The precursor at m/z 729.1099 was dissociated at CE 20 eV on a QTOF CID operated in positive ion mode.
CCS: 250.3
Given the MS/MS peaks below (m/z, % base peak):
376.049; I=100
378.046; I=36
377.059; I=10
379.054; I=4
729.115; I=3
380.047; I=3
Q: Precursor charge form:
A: [2M+Na]+
Q: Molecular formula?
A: C15H16ClN3O3S
Q: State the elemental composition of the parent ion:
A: C30H32Cl2N6NaO6S2+
Q: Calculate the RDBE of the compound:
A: 9
Q: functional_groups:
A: lactam; nitrile; sulfonamide; benzene ring; aryl chloride
Q: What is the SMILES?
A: N#Cc1c(Cl)cccc1S(=O)(=O)NC1CCC(=O)NC12CCC2
